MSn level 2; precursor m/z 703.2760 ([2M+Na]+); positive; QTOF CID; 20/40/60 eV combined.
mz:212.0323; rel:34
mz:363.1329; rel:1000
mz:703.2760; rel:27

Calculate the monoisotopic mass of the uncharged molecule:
340.1423
So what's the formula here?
C19H20N2O4
Connectivity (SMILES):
O=C(O)C1CC2CCCCC2N1C(=O)c1coc(-c2ccccc2)n1
